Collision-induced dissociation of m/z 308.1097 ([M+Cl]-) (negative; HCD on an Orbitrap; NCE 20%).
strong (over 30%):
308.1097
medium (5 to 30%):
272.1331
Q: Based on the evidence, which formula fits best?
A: C11H17F2N5O
Q: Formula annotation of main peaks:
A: 272.1331 C11H16F2N5O-
Q: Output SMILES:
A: Cn1nncc1CNC(=O)NC1CCC(F)(F)CC1
Q: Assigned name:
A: 1-(4,4-difluorocyclohexyl)-3-[(1-methyl-1H-1,2,3-triazol-5-yl)methyl]urea
